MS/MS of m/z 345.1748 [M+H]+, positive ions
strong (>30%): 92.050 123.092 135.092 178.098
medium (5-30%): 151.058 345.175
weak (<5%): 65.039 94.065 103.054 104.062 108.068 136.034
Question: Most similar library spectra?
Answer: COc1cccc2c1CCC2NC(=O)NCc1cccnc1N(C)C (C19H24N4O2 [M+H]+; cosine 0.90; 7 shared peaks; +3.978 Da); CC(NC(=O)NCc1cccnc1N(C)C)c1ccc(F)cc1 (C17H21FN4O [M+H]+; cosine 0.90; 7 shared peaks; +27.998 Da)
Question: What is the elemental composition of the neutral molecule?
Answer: C18H24N4OS
Question: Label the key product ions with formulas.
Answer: 178.098 C9H12N3O+, 151.058 C9H11S+, 135.092 C8H11N2+, 123.092 C7H11N2+, 92.050 C6H6N+
Question: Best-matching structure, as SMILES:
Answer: CSCC(NC(=O)NCc1cccnc1N(C)C)c1ccccc1
Question: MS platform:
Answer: Bruker timsTOF Pro 2
Question: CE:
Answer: 20/40/60 eV combined
Question: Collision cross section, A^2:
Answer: 183.4
